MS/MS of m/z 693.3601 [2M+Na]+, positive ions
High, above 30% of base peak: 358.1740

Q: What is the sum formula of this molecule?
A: C17H25N3O4
Q: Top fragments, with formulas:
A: 358.1740 C17H25N3NaO4+
Q: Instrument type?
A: Bruker timsTOF Pro 2
Q: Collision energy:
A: 20 eV
Q: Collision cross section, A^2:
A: 261.8
